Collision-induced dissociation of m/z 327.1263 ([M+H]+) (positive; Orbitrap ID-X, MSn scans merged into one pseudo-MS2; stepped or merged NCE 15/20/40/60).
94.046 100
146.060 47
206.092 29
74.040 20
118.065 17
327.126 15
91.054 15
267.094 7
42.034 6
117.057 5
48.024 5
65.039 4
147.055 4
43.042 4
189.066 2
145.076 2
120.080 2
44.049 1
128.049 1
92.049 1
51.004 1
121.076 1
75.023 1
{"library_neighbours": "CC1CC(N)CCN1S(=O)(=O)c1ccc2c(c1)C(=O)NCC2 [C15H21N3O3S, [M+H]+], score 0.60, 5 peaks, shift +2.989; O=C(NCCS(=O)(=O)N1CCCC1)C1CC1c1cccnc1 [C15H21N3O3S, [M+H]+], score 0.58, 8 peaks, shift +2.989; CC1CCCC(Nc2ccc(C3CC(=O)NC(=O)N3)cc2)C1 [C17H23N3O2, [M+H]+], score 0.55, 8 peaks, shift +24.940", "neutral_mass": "326.1190", "formula": "C14H16F2N4O3", "fragments": "206.092 C10H12N3O2+, 146.060 C9H8NO+, 94.046 C3H6F2N+", "groups": "amide, imide, primary amine, urea, benzene ring", "smiles": "NC(CC(F)F)C(=O)Nc1ccc(C2CC(=O)NC(=O)N2)cc1"}
